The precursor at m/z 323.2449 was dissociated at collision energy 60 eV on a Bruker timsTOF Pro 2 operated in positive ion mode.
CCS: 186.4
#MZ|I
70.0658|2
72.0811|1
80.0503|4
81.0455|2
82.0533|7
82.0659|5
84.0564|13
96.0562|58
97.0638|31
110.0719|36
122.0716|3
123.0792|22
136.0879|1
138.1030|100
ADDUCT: [M+H]+
FORMULA: C17H30N4O2
NAME: 2-(cycloheptyloxy)-N-[2-methyl-1-(5-methyl-4H-1,2,4-triazol-3-yl)propyl]propanamide
SMILES: Cc1nnc(C(NC(=O)C(C)OC2CCCCCC2)C(C)C)[nH]1
